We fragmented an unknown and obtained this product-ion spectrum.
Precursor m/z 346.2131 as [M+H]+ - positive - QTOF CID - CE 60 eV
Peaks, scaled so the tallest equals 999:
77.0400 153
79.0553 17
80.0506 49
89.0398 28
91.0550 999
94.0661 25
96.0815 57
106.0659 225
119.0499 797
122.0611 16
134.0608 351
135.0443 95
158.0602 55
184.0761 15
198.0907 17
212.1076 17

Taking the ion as [M+H]+, the neutral mass is 346.2131 - 1.0073 = 345.2058 Da.
27 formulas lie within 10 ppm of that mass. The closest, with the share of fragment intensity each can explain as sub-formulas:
C19H27N3O3 +1.7 ppm, 100%
C13H28N7O2P +4.7 ppm, 100%
C15H23N9O +9.5 ppm, 100%
Tie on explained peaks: C19H27N3O3 vs C15H23N9O. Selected C19H27N3O3 at +1.7 ppm, RDBE 8.
Assigned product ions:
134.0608 C8H8NO+, loss of C11H20N2O2
119.0499 C8H7O+, loss of C11H21N3O2
106.0659 C7H8N+, loss of C12H20N2O3
91.0550 C7H7+, loss of C12H21N3O3; benzyl/tropylium
77.0400 C6H5+, loss of C13H23N3O3; phenyl
The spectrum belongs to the C19H27N3O3 compound c1ccc(C(=O)N2CCCC(O)(CC(N)=O)C2)cc1CN1CCCC1.
